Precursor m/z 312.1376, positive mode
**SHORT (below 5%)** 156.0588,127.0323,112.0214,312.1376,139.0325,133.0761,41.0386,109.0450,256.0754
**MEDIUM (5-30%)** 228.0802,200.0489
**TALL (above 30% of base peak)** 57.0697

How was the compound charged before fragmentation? [M+H]+
Formula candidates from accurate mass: C14H21N3O3S (-0.1 ppm), C14H18F5NO (-1.7 ppm), C14H19ClFN5 (-3.1 ppm), C8H22N7O2PS (+3.2 ppm), C9H16F3N7O2 (-4.6 ppm); 16 CHNOPSFCl formulas within 5 ppm
MolecularFormula: C14H21N3O3S
Please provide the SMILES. CCOC(=O)N1CCc2nc(NC(=O)C(C)(C)C)sc2C1
Instrument: Orbitrap ID-X
Which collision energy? NCE 45%
